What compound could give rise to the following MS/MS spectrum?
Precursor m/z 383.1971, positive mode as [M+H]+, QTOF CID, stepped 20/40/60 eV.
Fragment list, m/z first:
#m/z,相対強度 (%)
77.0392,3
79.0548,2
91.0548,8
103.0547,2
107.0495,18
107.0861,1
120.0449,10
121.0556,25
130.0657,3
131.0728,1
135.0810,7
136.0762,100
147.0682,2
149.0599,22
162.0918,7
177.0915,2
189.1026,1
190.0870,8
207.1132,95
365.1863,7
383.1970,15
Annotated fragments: 207.1132 C11H15N2O2+; 149.0599 C9H9O2+; 136.0762 C8H10NO+; 120.0449 C7H6NO+; 107.0495 C7H7O+. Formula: C22H26N2O4. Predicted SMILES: CCOc1ccccc1CCC(=O)NC1CCN(c2ccccc2OC)C1=O.
